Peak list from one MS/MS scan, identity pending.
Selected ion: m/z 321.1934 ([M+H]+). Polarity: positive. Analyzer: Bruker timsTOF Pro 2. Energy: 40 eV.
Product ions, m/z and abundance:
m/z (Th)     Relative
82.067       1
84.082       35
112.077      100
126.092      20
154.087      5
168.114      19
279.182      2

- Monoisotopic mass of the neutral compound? 320.1848
- Elemental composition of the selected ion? C16H25N4O3+
- Product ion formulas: 126.092 C7H12NO+, 112.077 C6H10NO+, 84.082 C5H10N+
- Give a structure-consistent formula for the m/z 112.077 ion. C6H10NO+
- m/z 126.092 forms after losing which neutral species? C9H13N3O2
- Are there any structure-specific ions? 84.082 = tetrahydropyridinium (piperidine type)
- Molecular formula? C16H24N4O3
- How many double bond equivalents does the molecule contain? 7
- Functional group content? amide, piperidine
- Connectivity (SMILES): CC(=O)N1CCCC(C(=O)N2CCC(c3nc(C)no3)CC2)C1
- Which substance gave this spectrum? 1-{3-[4-(3-methyl-1,2,4-oxadiazol-5-yl)piperidine-1-carbonyl]piperidin-1-yl}ethan-1-one
